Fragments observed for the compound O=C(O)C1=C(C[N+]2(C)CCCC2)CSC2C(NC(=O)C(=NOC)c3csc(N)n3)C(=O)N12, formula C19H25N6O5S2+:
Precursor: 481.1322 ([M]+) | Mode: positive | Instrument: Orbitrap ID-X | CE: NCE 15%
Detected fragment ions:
Intense, 30-100%: m/z 86.0962
Moderate, 5-30%: m/z 167.0273; 241.0388; 277.0454; 324.0584; 396.0433
Faint, 0-5%: m/z 112.0214; 139.0323; 152.0162; 156.0224; 277.0194; 293.0397; 352.0534; 368.0477
